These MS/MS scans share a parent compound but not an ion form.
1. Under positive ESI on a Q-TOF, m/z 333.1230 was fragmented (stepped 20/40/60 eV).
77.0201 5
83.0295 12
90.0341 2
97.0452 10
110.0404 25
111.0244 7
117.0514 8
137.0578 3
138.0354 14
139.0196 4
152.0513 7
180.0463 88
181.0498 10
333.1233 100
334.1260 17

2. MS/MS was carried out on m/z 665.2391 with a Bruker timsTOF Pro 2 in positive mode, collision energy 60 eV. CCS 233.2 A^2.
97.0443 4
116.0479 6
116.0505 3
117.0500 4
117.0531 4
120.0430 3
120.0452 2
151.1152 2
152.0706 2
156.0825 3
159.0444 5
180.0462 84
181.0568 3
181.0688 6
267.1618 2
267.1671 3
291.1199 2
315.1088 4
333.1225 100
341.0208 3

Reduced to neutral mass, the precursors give 332.1157 from 333.1230 as [M+H]+; 332.1159 from 665.2391 as [2M+H]+.
formula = C15H16F4N2O2
fragments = from the [2M+H]+ precursor, 333.1225 C15H17F4N2O2+, 120.0430 C7H6NO+, 117.0500 C6H7F2+, 116.0479 C8H6N+, 97.0443 C6H6F+
smiles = CC(=O)Nc1ccc(F)c(C(=O)N2CCCC(C(F)(F)F)C2)c1
